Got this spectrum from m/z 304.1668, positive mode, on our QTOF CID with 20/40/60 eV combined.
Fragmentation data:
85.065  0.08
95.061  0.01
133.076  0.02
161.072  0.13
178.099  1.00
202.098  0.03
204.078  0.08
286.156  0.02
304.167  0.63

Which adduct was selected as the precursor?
[M+H]+
Ion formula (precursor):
C16H22N3O3+
Determine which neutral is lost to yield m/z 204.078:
C6H12O
What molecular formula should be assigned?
C16H21N3O3
In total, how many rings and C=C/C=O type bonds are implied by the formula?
8
Which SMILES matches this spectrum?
O=C(CC1CCCCO1)Nc1ccc(N2CCCC2=O)cn1
